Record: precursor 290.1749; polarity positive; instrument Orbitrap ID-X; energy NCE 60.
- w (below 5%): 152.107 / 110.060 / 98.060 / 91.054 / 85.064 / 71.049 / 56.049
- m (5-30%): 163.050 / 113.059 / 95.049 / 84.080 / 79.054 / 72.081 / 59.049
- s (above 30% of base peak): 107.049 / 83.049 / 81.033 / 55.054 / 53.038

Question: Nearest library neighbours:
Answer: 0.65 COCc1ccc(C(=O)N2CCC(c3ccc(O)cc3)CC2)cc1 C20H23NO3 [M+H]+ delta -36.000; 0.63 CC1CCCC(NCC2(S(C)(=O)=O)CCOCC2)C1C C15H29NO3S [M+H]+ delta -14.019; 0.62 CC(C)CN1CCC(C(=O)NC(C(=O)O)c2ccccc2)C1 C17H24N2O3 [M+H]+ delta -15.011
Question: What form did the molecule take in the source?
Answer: [M+H]+
Question: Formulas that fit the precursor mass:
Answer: C15H25F2NS (+0.2 ppm), C17H23NO3 (-0.6 ppm), C7H21F2N7O3 (+0.8 ppm), C10H23N7OS (-3.0 ppm), C10H20FN7O2 (+4.7 ppm); 9 CHNOPSFCl formulas within 5 ppm
Question: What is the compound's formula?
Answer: C17H23NO3
Question: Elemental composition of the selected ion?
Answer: C17H24NO3+
Question: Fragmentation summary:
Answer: 107.049 C7H7O+; 83.049 C5H7O+; 53.038 C4H5+
Question: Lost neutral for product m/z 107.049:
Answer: C10H17NO2
Question: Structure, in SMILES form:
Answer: COC(=O)C1(CN2Cc3ccccc3OC(C)(C)C2)CC1
